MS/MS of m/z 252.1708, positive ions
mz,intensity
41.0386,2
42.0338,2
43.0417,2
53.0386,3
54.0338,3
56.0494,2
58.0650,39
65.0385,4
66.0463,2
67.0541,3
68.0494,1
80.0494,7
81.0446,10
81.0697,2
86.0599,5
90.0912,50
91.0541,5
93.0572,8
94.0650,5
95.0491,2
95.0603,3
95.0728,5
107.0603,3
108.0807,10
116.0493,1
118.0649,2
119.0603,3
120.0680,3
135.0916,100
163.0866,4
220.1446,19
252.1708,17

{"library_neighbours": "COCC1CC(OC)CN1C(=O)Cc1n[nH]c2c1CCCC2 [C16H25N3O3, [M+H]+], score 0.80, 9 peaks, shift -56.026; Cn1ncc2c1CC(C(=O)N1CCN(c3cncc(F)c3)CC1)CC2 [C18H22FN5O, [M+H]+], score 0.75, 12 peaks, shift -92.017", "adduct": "[M+H]+", "formula": "C13H21N3O2", "fragments": "135.0916 C8H11N2+; 90.0912 C4H12NO+; 58.0650 C3H8N+", "groups": "amide, methoxy, pyrazole", "smiles": "N(C)(CCOC)C(=O)C1CC(C)Cc2cn[nH]c21", "instrument": "Orbitrap ID-X, MSn scans merged into one pseudo-MS2", "collision_energy": "NCE 20/30/40/60 merged"}
